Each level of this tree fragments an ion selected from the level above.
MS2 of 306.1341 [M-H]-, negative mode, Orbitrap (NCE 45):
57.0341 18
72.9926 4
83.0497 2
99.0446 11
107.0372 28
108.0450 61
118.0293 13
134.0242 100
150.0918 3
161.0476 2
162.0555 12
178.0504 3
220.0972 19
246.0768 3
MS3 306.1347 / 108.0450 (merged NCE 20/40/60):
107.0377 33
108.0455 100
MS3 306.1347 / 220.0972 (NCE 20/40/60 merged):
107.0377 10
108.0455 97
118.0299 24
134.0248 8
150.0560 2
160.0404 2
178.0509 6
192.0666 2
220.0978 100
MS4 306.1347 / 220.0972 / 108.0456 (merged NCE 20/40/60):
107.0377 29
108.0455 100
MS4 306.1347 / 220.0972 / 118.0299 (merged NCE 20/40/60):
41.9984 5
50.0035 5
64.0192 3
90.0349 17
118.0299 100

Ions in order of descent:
C16H20NO5-, minus C10H14O4 gives C6H6NO-
C16H20NO5-, minus C4H6O2 gives C12H14NO3-, minus C6H8O2 gives C6H6NO-
C16H20NO5-, minus C4H6O2 gives C12H14NO3-, minus C5H10O2 gives C7H4NO-
{"formula": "C16H21NO5", "smiles": "CCCOc1ccccc1NC(=O)C1CC(C)C(C(=O)O)O1"}
